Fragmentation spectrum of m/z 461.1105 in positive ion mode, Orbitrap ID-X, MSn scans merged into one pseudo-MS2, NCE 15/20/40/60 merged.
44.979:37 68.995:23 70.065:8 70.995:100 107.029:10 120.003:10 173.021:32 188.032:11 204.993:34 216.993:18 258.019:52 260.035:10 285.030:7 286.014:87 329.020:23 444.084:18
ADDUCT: [M+H]+
NEUTRAL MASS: 460.1028
FORMULA: C18H19F3N4O5S
PRECURSOR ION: C18H20F3N4O5S+
FRAGMENTS: 286.014 C12H7F3NO2S+; 258.019 C11H7F3NOS+; 68.995 CF3+
SMILES: Cc1nc(-c2ccc(OC(F)(F)F)cc2)sc1C(=O)NC(CCCNC(N)=O)C(=O)O
